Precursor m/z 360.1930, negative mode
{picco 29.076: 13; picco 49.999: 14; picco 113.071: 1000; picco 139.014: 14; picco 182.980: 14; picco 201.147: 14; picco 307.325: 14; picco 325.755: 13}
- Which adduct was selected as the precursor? [M+HCOO]-
- Which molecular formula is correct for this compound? C18H25N3O2
- Proposed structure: C1CCCc2ccc(C(C)NC(=O)N3CCC(C(N)=O)C3)cc21
- Instrument: Bruker timsTOF Pro 2
- Energy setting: 60 eV
- Collision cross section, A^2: 193.4
